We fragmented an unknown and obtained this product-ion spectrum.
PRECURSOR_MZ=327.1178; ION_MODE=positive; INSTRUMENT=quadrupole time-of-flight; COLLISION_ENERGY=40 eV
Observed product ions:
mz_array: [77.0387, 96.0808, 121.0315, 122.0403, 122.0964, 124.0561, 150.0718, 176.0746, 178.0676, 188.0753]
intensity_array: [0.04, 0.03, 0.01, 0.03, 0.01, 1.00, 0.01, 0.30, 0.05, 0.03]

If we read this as [M+H]+, the neutral should be 327.1178 - 1.0073 = 326.1105 Da.
Mass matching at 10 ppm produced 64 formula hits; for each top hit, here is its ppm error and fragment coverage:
C13H13F3N6O +0.7 ppm, 100%
C15H17ClF2N4 -1.4 ppm, 100%
C15H19FN2O3S +1.5 ppm, 100%
C10H14F4N6O2 -2.8 ppm, 100%
Fragments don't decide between C15H19FN2O3S and C13H13F3N6O here. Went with C15H19FN2O3S (+1.5 ppm, RDBE 7).
Fragments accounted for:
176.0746 C7H14NO2S+, loss of C8H6FNO
124.0561 C7H7FN+, loss of C8H13NO3S
77.0387 C6H5+, loss of C9H15FN2O3S; phenyl
Candidate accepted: O=C1C(N2CCCS(=O)(=O)CC2)CCN1c1ccccc1F, C15H19FN2O3S.
